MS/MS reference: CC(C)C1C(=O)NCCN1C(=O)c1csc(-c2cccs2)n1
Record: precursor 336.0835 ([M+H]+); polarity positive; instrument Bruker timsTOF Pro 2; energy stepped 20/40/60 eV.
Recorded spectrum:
- 83.9905 [0.03]
- 98.0968 [0.02]
- 110.0068 [0.09]
- 122.0067 [0.44]
- 124.0026 [0.02]
- 149.0179 [0.02]
- 165.9787 [0.14]
- 192.9896 [0.55]
- 193.9737 [0.70]
- 236.0314 [0.03]
- 237.0156 [1.00]
- 239.0123 [0.12]
- 308.0891 [0.75]
- 310.0853 [0.09]
- 336.0842 [0.22]
Collision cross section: 174.3
